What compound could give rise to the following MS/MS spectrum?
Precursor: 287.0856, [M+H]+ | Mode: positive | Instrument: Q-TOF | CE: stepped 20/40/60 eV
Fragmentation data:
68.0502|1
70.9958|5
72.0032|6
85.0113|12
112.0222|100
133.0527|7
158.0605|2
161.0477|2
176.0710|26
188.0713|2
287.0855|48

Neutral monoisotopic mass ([M+H]+): 287.0856 - 1.0073 = 286.0783 Da
41 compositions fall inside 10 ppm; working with C15H14N2O2S (+2.5 ppm; RDBE 10).
Major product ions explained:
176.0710 C10H10NO2+, loss of C5H5NS
133.0527 C8H7NO+, loss of C7H8NOS
112.0222 C5H6NS+, loss of C10H9NO2
Bond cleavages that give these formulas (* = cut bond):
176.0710 *Oc1ccnc2cc(OC)ccc12
112.0222 *Cc1ncc(C)s1
Identification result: 7-methoxy-4-[(5-methyl-1,3-thiazol-2-yl)methoxy]quinoline (C15H14N2O2S) with SMILES c12cc(OC)ccc1c(OCc1ncc(C)s1)ccn2.
